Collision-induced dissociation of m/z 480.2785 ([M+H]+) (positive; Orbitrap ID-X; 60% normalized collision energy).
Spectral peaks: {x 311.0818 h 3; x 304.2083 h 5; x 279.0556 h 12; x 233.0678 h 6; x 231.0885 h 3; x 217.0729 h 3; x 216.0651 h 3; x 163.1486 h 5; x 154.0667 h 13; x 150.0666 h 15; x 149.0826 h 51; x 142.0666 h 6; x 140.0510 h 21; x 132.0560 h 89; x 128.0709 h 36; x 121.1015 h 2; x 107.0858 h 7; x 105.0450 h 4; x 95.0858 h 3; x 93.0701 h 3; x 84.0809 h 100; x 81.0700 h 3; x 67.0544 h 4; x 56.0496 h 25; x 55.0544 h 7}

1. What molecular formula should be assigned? C27H34FN5O2
2. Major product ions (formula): 149.0826 C7H9N4+; 132.0560 C7H6N3+; 84.0809 C5H10N+
3. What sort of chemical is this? Lipids and lipid-like molecules > Steroids and steroid derivatives > Androstane steroids
4. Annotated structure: CN1C(=O)C(F)=CC2(C)C3CCC4(C)C(C(=O)NCc5nc6ncccc6[nH]5)CCC4C3CCC12
